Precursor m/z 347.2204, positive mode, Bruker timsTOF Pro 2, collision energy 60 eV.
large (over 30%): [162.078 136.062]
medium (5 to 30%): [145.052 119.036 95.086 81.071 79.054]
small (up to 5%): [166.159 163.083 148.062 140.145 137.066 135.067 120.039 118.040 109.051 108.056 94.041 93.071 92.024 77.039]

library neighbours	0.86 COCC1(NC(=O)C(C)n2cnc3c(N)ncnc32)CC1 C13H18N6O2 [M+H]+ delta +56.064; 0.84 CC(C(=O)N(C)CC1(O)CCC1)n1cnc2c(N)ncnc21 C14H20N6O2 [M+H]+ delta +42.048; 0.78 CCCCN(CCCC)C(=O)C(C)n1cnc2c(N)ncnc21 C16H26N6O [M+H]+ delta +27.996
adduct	[M+H]+
formula	C17H26N6O2
fragments	162.078 C7H8N5+; 148.062 C6H6N5+; 145.052 C7H5N4+; 136.062 C5H6N5+; 119.036 C5H3N4+; 95.086 C7H11+; 81.071 C6H9+; 79.054 C6H7+
diagnostic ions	136.062 = protonated adenine
groups	amide, alcohol, imidazole, pyrimidine
smiles	CC(C(=O)NCC1(CCO)CCCCC1)n1cnc2c(N)ncnc21
name	2-(6-amino-9H-purin-9-yl)-N-{[1-(2-hydroxyethyl)cyclohexyl]methyl}propanamide
